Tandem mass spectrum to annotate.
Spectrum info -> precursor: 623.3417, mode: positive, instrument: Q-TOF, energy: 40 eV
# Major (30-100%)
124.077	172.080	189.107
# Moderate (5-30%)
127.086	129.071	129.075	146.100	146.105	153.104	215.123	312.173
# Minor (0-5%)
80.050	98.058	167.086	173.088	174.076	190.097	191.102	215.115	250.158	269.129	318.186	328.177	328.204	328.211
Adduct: [2M+H]+
Formula: C15H25N3O2S
Groups: urea; thioether
Name: 1-[1-(3,5-dimethyl-1,2-oxazol-4-yl)ethyl]-3-[3-(ethylsulfanyl)cyclopentyl]urea
Smiles: CCSC1CCC(NC(=O)NC(C)c2c(C)noc2C)C1
